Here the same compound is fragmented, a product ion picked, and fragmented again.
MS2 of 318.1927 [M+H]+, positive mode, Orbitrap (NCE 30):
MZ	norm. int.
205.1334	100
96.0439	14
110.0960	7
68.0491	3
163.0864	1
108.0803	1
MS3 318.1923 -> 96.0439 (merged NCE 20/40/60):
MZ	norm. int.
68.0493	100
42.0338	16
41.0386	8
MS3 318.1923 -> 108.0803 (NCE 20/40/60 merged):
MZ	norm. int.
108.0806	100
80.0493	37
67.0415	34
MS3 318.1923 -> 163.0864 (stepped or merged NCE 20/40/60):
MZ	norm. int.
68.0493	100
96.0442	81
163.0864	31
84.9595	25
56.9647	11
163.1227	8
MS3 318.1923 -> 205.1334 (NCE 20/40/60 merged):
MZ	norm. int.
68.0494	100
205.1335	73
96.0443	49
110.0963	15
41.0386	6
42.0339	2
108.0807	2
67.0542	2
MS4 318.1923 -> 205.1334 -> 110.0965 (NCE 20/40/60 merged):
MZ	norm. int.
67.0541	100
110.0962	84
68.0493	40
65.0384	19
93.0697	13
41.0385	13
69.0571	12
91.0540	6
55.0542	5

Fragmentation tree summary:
C16H24N5O2+ -(C11H18N4O)-> C5H6NO+
C16H24N5O2+ -(C9H14N4O2)-> C7H10N+
C16H24N5O2+ -(C7H13N3O)-> C9H11N2O+
C16H24N5O2+ -(C4H7N3O)-> C12H17N2O+ -(C5H5NO)-> C7H12N+
Formula	C16H23N5O2
Smiles	COCc1cn(C2CC3CCC(C2)N3Cc2coc(C)n2)nn1
